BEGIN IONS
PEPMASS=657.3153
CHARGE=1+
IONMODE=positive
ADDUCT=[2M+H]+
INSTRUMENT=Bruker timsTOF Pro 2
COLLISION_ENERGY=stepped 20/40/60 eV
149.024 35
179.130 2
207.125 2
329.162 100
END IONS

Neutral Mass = 328.1535
Formula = C17H20N4O3
Precursor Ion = C34H41N8O6+
Fragments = 329.162 C17H21N4O3+; 149.024 C8H5O3+
Smiles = CCn1cnnc1C1CCN(C(=O)c2ccc3c(c2)OCO3)CC1
